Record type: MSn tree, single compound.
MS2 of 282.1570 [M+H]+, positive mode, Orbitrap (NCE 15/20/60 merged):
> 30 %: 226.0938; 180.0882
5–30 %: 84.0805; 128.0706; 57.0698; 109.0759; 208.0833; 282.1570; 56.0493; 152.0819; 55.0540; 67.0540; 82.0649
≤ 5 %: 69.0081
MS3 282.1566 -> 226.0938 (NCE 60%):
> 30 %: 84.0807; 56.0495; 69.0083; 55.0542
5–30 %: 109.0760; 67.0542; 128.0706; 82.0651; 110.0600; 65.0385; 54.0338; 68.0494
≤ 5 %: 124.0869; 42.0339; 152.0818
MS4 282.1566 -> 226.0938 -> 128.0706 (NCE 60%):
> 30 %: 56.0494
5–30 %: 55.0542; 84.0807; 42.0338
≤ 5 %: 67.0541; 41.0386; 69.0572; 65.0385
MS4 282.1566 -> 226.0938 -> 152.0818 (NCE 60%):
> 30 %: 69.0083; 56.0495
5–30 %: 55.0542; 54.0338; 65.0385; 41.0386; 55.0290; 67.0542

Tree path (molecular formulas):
C12H20N5O3+ -(C4H8)-> C8H12N5O3+ -(C2H2N4O)-> C6H10NO2+
1. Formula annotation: C12H19N5O3
2. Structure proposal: CC(C)(C)n1nnc(C(=O)N2CCCCC2C(=O)O)n1
